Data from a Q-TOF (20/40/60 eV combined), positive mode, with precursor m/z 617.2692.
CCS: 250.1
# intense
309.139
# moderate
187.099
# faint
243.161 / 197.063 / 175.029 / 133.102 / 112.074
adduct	[2M+H]+
formula	C14H20N4O2S
precursor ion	C28H41N8O4S2+
smiles	CCc1n[nH]c(NS(=O)(=O)c2ccc(C(C)(C)C)cc2)n1
